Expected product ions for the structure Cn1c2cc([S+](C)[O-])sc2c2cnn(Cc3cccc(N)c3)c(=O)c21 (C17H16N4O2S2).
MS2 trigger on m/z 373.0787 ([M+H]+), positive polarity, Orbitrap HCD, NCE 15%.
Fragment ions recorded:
S, >30%: [106.0649, 373.0799]
M, 5-30%: [268.0217, 280.0216, 358.0562]
